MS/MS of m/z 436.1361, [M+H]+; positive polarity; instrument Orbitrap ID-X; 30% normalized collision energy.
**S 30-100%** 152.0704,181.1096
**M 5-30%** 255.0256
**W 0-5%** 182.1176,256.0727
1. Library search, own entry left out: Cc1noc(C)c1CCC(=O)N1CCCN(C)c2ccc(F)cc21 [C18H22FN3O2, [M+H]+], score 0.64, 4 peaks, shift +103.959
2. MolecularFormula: C20H25N3O4S2
3. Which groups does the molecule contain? aniline nitrogen, sulfonamide, benzene ring, thiophene, pyrazole
4. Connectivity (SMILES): CCOc1ccc(OCC)c(NS(=O)(=O)c2c(C)sc(C)c2-c2cc(C)[nH]n2)c1
